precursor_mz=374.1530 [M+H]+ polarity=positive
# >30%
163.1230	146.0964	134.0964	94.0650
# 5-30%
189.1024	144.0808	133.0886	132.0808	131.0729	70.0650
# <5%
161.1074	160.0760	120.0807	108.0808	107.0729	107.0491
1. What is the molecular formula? C19H23N3O3S
2. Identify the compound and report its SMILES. c1cc(S(C)(=O)=O)ccc1CNC(=O)N1CCCC1c1cccc(C)n1
3. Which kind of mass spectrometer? Orbitrap ID-X
4. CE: NCE 60
